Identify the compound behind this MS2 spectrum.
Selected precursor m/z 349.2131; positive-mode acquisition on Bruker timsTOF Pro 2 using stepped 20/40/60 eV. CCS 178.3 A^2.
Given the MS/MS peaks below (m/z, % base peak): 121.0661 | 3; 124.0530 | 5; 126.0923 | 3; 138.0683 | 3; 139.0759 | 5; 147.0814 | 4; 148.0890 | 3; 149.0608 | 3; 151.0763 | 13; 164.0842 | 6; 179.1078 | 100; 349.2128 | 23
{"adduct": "[M+H]+", "neutral_mass": "348.2049", "fragments": "179.1078 C11H15O2+, 164.0842 C10H12O2+, 147.0814 C10H11O+, 139.0759 C8H11O2+, 124.0530 C7H8O2+", "formula": "C19H28N2O4", "smiles": "COc1ccc(C(C)(C)C(=O)NC2CCC(=O)NC2(C)C)cc1OC", "name": "2-(3,4-dimethoxyphenyl)-N-(2,2-dimethyl-6-oxopiperidin-3-yl)-2-methylpropanamide"}
